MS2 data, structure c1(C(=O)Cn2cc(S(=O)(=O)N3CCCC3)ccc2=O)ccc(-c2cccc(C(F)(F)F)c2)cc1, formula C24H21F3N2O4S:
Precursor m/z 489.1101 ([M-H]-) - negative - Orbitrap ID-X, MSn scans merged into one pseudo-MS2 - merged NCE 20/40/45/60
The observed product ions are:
strong (>30%): 63.9622 64.9699 134.0278 489.1083
medium (5-30%): 354.0729 355.0809
weak (<5%): 81.0215 95.0135 143.9883 214.0538
